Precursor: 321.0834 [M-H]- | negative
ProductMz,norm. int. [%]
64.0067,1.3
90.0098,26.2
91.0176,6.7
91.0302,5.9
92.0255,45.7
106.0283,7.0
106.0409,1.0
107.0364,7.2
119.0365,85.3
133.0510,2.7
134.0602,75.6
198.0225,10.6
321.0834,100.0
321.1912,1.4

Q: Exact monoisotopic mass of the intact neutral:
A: 322.0900
Q: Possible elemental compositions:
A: C9H18F3N2O5P (+0.4 ppm), C14H15FN4O2S (+2.2 ppm), C14H18N4OS2 (-4.7 ppm), C10H21ClF2N2O3S (-7.1 ppm); 74 CHNOPSFCl formulas within 10 ppm
Q: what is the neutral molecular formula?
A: C14H15FN4O2S
Q: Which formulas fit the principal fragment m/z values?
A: 119.0365 C5H3N4-; 92.0255 C4H2N3-; 90.0098 C4N3-
Q: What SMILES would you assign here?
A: CCn1ncc(C#N)c1NS(=O)(=O)Cc1ccc(C)c(F)c1
Q: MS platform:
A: Bruker timsTOF Pro 2
Q: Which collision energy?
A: stepped 20/40/60 eV
Q: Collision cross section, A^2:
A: 170.9
